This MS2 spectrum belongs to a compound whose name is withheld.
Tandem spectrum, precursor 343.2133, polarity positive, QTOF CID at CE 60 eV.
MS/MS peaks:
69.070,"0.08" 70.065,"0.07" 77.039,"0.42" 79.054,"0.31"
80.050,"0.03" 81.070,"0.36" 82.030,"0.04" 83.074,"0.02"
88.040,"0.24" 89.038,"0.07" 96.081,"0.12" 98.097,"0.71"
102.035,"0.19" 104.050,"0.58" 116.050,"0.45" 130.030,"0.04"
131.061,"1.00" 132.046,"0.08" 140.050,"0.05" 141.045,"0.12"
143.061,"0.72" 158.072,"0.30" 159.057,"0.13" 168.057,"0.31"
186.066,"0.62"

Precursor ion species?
[M+H]+
Exact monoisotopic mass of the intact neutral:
342.2056
Which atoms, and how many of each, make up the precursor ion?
C19H27N4O2+
What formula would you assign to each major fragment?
186.066 C10H8N3O+, 143.061 C9H7N2+, 131.061 C8H7N2+, 104.050 C7H6N+, 98.097 C6H12N+
Ion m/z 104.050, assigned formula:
C7H6N+
Which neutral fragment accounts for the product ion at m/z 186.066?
C9H19NO
Identify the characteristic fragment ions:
77.039 = phenyl
Molecular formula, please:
C19H26N4O2
Sum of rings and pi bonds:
9
What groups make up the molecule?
urea; benzene ring; pyrazole
Propose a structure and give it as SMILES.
C1(OCCC)CCCN(C(=O)Nc2cnn(-c3ccccc3)c2)CC1
